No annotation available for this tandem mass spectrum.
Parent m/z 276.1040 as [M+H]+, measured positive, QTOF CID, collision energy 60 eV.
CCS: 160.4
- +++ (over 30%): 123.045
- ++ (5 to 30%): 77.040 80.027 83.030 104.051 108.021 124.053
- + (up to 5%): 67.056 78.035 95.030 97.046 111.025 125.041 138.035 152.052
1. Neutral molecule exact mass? 275.0958
2. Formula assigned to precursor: C15H15FNO3+
3. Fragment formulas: 97.046 C6H6F+; 95.030 C6H4F+; 83.030 C5H4F+
4. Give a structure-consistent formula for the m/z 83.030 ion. C5H4F+
5. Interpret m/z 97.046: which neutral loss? C9H9NO3
6. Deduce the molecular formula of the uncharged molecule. C15H14FNO3
7. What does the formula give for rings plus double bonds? 9
8. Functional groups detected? amide; benzene ring; furan; aryl fluoride
9. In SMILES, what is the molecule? O1CCN(C(=O)c2ccc(CC)o2)c2ccc(F)cc21
